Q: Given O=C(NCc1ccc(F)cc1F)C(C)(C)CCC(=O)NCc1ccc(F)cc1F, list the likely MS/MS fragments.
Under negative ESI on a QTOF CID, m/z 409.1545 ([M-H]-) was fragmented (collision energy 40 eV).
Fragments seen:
S, above 30% of base peak: 120.026 [C7H3FN-], 149.029 [C8H4FNO-], 245.109
M, 5-30%: 113.022, 121.077 [C7H9N2-], 124.032, 125.041, 125.044, 136.022, 138.035, 138.041, 150.041, 165.072 [C10H10FO-], 176.051, 218.098 [C13H13FNO-], 220.110, 220.118, 246.095 [C14H13FNO2-]
W, below 5%: 124.035, 176.057
